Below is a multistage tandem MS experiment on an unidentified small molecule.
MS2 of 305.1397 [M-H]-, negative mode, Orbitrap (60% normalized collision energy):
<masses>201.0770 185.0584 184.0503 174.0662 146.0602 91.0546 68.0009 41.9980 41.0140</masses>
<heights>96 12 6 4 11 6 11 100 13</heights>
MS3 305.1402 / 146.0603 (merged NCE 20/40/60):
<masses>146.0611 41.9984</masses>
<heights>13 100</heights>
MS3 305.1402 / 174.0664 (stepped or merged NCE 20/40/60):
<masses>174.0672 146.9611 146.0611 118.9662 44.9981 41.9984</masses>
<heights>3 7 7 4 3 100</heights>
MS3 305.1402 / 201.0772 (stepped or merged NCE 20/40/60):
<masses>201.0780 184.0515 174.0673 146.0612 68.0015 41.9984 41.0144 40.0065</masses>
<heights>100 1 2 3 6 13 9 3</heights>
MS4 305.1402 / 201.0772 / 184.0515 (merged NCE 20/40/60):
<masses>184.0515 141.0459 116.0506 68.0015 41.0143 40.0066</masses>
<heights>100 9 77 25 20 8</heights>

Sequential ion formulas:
C18H17N4O-, minus C8H8 gives C10H9N4O-, minus H3N gives C10H6N3O-
Neutral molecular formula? C18H18N4O
Assigned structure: O=c1nc(NCCc2ccccc2)[nH]nc1Cc1ccccc1
